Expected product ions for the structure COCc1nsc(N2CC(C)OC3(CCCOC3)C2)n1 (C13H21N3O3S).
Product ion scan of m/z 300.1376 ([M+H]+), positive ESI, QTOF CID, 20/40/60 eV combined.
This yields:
  peak_mz  height %
   71.991        10
   97.065        18
   99.002         2
  102.038         4
  111.068         2
  126.013         3
  127.021         5
  137.071         2
  154.044         3
  176.083         2
  184.055         5
  209.063         4
  216.081         4
  268.112        49
  286.123         3
  300.138       100
CCS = 163.9
